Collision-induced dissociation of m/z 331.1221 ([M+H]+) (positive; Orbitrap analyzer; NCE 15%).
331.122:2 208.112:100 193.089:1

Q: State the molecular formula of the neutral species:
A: C16H18N4O2S
Q: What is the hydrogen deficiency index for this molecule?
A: 10
Q: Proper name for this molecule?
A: N-{2-[1-(naphthalen-1-yl)-1H-1,2,3-triazol-4-yl]propan-2-yl}methanesulfonamide
Q: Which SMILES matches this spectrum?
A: c1(C(C)(C)NS(C)(=O)=O)cn(-c2cccc3ccccc23)nn1
